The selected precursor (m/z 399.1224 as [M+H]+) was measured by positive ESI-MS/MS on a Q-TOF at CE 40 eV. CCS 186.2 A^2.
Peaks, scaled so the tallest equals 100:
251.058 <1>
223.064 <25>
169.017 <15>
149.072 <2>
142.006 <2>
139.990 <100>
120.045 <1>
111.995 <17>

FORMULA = C20H19ClN4O3
GROUPS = amide, methoxy, benzene ring, pyridine, piperidine, aryl chloride
NAME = 3-chloro-5-{4-[3-(2-methoxyphenyl)-1,2,4-oxadiazol-5-yl]piperidine-1-carbonyl}pyridine
SMILES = n1c(-c2ccccc2OC)noc1C1CCN(C(=O)c2cncc(Cl)c2)CC1
